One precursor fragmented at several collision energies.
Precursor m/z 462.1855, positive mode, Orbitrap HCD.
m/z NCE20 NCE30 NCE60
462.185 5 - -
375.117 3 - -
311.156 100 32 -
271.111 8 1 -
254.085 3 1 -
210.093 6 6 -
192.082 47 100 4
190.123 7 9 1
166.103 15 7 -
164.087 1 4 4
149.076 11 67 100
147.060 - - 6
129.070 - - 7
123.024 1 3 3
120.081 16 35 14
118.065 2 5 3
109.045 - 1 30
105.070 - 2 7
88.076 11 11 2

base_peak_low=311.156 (C19H20FN2O+); base_peak_high=149.076 (C10H10F+)
Question: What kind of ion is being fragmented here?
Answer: [M+H]+
Question: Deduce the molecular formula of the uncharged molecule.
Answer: C23H28FN3O4S
Question: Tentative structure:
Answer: O=C(NCc1ccccc1CS(=O)(=O)N1CCOCC1)N1CCCC1c1ccc(F)cc1
